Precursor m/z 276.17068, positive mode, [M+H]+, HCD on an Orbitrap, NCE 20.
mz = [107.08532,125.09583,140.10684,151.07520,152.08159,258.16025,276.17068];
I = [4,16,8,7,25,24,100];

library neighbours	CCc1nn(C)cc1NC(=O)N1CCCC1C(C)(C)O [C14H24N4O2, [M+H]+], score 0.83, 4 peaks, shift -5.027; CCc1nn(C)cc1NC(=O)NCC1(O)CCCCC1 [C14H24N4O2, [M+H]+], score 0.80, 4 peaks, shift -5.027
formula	C15H21N3O2
precursor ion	C15H22N3O2+
rdbe	7
groups	amide, furan, pyrazole
smiles	CCc1[nH]nc(NC(=O)c2cc(C(C)C)oc2C)c1C
